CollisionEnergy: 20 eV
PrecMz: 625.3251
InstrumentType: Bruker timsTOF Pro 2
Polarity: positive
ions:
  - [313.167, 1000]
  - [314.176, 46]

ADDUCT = [2M+H]+
FORMULA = C17H20N4O2
PRECURSOR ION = C34H41N8O4+
